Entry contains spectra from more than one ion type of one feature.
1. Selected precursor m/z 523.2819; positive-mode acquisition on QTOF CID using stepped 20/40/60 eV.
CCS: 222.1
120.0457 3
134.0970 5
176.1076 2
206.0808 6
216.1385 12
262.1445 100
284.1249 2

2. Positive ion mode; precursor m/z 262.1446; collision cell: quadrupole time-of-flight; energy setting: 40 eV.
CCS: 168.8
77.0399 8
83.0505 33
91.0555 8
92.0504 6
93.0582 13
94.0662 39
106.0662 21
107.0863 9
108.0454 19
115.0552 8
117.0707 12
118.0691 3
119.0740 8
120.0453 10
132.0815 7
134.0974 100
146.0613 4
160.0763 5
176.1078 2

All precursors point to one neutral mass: 261.1373 from 523.2819 as [2M+H]+, 261.1373 from 262.1446 as [M+H]+.
Identify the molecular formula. C15H19NO3
What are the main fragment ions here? from the [M+H]+ precursor, 134.0974 C9H12N+, 106.0662 C7H8N+, 94.0662 C6H8N+, 93.0582 C6H7N+, 83.0505 C5H7O+
Enter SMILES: CC1CC1C(=O)Nc1ccc(C(C)(C)C(=O)O)cc1
Common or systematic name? 2-methyl-2-[4-(2-methylcyclopropaneamido)phenyl]propanoic acid
